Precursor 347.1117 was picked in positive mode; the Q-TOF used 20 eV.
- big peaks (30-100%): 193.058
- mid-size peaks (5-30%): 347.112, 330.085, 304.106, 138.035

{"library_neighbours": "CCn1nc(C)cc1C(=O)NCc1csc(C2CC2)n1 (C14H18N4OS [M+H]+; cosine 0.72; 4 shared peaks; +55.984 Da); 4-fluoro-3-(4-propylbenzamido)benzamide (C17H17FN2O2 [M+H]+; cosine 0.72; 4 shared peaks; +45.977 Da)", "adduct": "[M+H]+", "neutral_mass": "346.1041", "formula": "C17H13F3N4O", "fragments": "330.085 C17H11F3N3O+, 304.106 C16H13F3N3+, 138.035 C7H5FNO+", "name": "4-({[1-(2,6-difluorophenyl)-1H-pyrazol-3-yl]methyl}amino)-2-fluorobenzamide", "smiles": "NC(=O)c1ccc(NCc2ccn(-c3c(F)cccc3F)n2)cc1F"}
